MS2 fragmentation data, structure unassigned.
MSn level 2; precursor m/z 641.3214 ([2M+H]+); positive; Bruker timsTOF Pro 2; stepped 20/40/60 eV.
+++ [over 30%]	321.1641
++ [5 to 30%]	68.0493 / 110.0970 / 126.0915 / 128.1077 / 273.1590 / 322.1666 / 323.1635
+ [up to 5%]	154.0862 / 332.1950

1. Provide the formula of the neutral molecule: C17H24N2O2S
2. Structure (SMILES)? CSCc1cccc(CNC(=O)N2C3CCC2CC(O)C3)c1
